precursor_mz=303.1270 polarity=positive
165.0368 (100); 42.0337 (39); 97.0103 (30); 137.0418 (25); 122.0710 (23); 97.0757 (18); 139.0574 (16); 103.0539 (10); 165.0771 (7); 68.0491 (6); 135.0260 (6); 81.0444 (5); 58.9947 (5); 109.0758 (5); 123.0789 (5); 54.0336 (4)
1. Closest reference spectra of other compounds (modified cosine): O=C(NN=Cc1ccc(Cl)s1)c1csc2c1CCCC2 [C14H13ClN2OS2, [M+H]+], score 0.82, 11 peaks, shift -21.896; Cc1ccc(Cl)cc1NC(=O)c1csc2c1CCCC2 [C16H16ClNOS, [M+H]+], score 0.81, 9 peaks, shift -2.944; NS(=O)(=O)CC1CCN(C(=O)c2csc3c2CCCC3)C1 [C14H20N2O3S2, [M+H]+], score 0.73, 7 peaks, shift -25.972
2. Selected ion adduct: [M+H]+
3. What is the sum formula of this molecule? C15H18N4OS
4. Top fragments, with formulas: 165.0368 C9H9OS+, 137.0418 C8H9S+, 97.0103 C5H5S+
5. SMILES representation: Cc1nn(C)cc1C=NNC(=O)c1csc2c1CCCC2
6. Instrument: Orbitrap ID-X
7. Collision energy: NCE 60
